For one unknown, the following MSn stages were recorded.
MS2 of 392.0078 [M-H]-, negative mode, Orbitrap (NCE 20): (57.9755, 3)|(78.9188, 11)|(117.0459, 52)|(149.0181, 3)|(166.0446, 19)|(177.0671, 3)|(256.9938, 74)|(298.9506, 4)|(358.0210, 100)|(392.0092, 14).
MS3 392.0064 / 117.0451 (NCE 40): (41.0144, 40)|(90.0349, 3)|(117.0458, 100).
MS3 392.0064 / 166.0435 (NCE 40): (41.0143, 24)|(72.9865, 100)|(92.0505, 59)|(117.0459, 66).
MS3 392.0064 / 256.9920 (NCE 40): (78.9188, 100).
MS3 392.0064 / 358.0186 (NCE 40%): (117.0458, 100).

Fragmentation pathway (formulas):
C16H15BrN3O2S-, minus C9H7BrO2 gives C7H8N3S-
C16H15BrN3O2S-, minus C7H5NS gives C9H10BrN2O2-
C16H15BrN3O2S-, minus H2S gives C16H13BrN3O2-
Question: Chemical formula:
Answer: C16H16BrN3O2S
Question: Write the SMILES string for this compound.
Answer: COc1ccc(CC(=O)NNC(=S)Nc2ccccc2)cc1Br
